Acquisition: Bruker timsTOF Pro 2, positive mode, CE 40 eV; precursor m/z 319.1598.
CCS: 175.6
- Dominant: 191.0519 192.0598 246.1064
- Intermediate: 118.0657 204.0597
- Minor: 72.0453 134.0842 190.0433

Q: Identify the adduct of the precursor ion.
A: [M+H]+
Q: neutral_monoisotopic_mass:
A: 318.1514
Q: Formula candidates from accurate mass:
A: C13H20F6N2 (-1.7 ppm), C16H22N4OS (+3.4 ppm), C11H22F4N4S (+7.5 ppm); 33 CHNOPSFCl formulas within 10 ppm
Q: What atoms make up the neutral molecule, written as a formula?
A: C16H22N4OS
Q: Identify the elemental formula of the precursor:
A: C16H23N4OS+
Q: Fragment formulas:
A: 246.1064 C13H16N3S+, 204.0597 C10H10N3S+, 192.0598 C9H10N3S+
Q: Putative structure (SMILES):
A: c1(SC(C(=O)N(C)C)C(C)C)nnc(-c2ccc(C)cc2)[nH]1
